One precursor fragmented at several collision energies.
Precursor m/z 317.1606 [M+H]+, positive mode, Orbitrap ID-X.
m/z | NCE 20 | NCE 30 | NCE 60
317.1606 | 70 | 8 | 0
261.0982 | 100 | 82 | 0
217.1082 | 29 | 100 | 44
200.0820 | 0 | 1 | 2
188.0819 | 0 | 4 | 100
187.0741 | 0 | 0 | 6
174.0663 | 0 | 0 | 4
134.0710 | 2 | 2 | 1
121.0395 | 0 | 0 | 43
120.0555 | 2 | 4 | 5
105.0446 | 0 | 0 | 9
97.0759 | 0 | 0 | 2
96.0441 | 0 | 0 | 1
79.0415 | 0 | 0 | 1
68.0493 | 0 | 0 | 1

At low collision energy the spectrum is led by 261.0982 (C12H13N4O3+); at high energy, 188.0819 (C10H10N3O+) takes over.
For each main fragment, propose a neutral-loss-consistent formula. 261.0982 C12H13N4O3+, 217.1082 C11H13N4O+, 188.0819 C10H10N3O+, 121.0395 C6H5N2O+. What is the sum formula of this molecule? C16H20N4O3. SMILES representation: CC(C)(C)OC(=O)N1CC(Cc2nc(-c3ccncc3)no2)C1.
